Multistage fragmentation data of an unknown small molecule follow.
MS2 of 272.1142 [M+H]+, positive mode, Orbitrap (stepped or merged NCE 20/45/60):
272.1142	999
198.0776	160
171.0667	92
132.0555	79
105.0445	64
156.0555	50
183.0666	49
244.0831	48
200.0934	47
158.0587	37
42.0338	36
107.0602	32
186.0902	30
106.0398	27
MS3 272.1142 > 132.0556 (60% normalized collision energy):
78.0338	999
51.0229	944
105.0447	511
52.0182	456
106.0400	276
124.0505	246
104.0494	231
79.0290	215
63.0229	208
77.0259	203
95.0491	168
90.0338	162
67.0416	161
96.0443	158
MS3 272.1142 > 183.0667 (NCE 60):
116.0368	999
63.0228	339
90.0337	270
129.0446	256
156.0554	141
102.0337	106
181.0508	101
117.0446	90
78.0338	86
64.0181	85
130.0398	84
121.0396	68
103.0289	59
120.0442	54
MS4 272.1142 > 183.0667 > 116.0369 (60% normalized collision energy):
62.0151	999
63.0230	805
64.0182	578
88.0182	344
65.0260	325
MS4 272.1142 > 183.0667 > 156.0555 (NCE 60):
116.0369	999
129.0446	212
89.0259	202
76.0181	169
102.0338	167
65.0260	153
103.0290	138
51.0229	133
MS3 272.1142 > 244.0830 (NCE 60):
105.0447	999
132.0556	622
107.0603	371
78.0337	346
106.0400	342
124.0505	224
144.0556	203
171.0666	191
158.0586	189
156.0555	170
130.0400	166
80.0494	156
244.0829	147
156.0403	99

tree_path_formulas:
C13H14N5O2+ -(C3H7NO2)-> C10H7N4+ -(CHN)-> C9H6N3+
C13H14N5O2+ -(C2H4)-> C11H10N5O2+
1. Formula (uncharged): C13H13N5O2
2. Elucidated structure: CCn1ncc(-c2ccnc3cc(C(=O)O)nn23)c1C
3. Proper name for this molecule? 7-(1-ethyl-5-methyl-1H-pyrazol-4-yl)pyrazolo[1,5-a]pyrimidine-2-carboxylic acid
